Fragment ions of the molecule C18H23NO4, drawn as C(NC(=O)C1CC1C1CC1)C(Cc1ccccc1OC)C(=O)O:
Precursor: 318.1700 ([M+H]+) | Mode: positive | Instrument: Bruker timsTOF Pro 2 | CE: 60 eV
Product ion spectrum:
ion 91.055: 100 C7H7+; ion 79.056: 29 C6H7+; ion 121.066: 24 C8H9O+; ion 115.055: 22 C9H7+; ion 131.050: 19 C9H7O+; ion 81.071: 19 C6H9+; ion 132.058: 15 C9H8O+; ion 107.050: 10 C7H7O+; ion 104.063: 8 C8H8+; ion 77.040: 7 C6H5+; ion 147.082: 5 C10H11O+; ion 117.071: 5 C9H9+; ion 105.071: 5 C8H9+; ion 103.055: 5 C8H7+; ion 135.081: 4 C9H11O+; ion 119.086: 4 C9H11+
CCS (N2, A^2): 174.5
